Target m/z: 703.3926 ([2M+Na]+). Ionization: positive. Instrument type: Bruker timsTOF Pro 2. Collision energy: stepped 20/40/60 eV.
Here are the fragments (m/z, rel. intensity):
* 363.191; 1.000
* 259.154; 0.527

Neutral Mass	340.2012
Precursor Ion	C36H48N12NaO2+
Fragments	363.191 C18H24N6NaO+; 259.154 C12H20N4NaO+
Formula	C18H24N6O
Rdbe	10
Groups	tertiary amine, nitrile, pyrrolidine
Smiles	CC(C)n1c(C2C(C3CC3)CCN2Cc2cc(C#N)c[nH]2)n[nH]c1=O
